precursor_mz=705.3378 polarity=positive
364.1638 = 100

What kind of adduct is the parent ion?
[2M+Na]+
Molecular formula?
C19H23N3O3
Determine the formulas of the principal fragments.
364.1638 C19H23N3NaO3+
Which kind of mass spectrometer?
Bruker timsTOF Pro 2
CE:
20/40/60 eV combined
CCS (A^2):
263.9
